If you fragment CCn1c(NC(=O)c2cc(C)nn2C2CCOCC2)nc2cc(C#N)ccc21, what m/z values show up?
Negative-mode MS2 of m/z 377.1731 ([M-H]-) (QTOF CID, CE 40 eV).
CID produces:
81.047 802 C4H5N2-
124.077 201
157.053 451 C8H5N4-
183.031 999 C9H3N4O-
185.083 396 C10H9N4-
211.063 276 C11H7N4O-
265.084 82 C13H9N6O-
293.116 327 C15H13N6O-
349.143 367 C18H17N6O2-
377.175 801 C20H21N6O2-
